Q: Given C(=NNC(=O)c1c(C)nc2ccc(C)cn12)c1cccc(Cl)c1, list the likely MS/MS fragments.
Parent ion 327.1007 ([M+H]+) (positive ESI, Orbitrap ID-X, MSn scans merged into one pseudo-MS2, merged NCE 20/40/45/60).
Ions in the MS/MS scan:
     Ion m/z       height   assignment
     65.0385         38.9
     92.0494         10.6
    110.0599         34.5
    132.0680         12.8      C8H8N2+
    133.0758          9.1      C8H9N2+
    146.0837         19.2     C9H10N2+
    147.0915         97.7     C9H11N2+
    172.0868         10.3    C10H10N3+
    188.0817         46.8   C10H10N3O+
    189.0896         11.8
    190.0974         20.3   C10H12N3O+
    327.1005        100.0 C17H16ClN4O+
